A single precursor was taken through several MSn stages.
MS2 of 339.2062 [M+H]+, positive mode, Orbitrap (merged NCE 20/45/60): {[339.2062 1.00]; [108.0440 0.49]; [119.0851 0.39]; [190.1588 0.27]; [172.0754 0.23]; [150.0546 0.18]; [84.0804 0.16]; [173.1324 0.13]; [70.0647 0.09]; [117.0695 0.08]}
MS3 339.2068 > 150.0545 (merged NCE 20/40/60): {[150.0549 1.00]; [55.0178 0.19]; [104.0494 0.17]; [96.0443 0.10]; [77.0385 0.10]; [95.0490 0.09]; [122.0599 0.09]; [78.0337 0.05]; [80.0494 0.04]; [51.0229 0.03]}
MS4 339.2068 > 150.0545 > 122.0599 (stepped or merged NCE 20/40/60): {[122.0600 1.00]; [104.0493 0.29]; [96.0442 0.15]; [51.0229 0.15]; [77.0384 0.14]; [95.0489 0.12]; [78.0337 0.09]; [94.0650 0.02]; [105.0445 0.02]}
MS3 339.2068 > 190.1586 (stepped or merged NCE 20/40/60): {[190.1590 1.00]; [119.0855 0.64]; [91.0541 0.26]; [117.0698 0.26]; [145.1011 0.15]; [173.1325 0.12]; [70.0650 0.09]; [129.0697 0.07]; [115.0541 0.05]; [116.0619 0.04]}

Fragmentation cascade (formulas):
C21H27N2O2+ -(C13H19N)-> C8H8NO2+ -(CO)-> C7H8NO+
C21H27N2O2+ -(C8H7NO2)-> C13H20N+
Formula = C21H26N2O2
Smiles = CCc1ccc(C2CCCN(C(=O)CCc3ccc(=O)[nH]c3)C2)cc1
